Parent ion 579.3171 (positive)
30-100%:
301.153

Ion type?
[2M+Na]+
Predicted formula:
C15H22N2O3
Which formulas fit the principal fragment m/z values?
301.153 C15H22N2NaO3+
Which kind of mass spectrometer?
Bruker timsTOF Pro 2
Energy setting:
40 eV
Collision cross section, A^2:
265.2
